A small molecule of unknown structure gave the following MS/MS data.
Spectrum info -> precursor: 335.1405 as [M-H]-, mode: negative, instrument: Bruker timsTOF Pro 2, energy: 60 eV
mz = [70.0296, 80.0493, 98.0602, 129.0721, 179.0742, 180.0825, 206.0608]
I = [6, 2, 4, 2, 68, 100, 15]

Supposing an [M-H]- ion, M works out to 335.1405 + 1.0073 = 336.1478 Da.
10 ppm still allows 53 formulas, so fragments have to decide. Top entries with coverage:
C11H22FN6O3P +0.8 ppm, 100%
C20H20N2O3 +1.1 ppm, 100%
C10H18F2N8O3 +2.3 ppm, 100%
C13H17FN8O2 +5.7 ppm, 100%
C18H17FN6 -6.2 ppm, 100%
Same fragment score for C20H20N2O3 and C18H17FN6; reported formula C20H20N2O3 (error +1.1 ppm, RDBE 12).
The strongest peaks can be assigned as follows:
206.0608 C14H8NO-, loss of C6H11NO2
180.0825 C13H10N-, loss of C7H9NO3
179.0742 C13H9N-, loss of C7H10NO3
98.0602 C5H8NO-, loss of C15H11NO2
70.0296 C3H4NO-, loss of C17H15NO2
These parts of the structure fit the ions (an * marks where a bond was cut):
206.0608 *C(=O)Nc1ccc2c(c1)Cc1ccccc1-2
180.0825 *Nc1ccc2c(c1)Cc1ccccc1-2
179.0742 *Nc1ccc2c(c1)Cc1ccccc1-2
98.0602 *N1CCCC1CO
Our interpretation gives N-(9H-fluoren-2-yl)-2-[2-(hydroxymethyl)pyrrolidin-1-yl]-2-oxoacetamide (C20H20N2O3): O=C(Nc1ccc2c(c1)Cc1ccccc1-2)C(=O)N1CCCC1CO
